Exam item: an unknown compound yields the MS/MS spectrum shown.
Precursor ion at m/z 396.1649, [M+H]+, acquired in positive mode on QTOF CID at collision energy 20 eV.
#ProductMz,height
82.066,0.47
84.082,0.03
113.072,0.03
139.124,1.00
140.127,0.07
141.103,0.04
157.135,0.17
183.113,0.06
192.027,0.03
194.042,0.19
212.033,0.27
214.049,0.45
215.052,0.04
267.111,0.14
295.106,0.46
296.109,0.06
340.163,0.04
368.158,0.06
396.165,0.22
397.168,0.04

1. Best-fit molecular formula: C18H20F3N5O2
2. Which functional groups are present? amide; benzene ring; piperidine; trifluoromethyl
3. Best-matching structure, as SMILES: CC(=O)N(C)C1CCN(C(=O)c2cn(-c3ccccc3C(F)(F)F)nn2)CC1
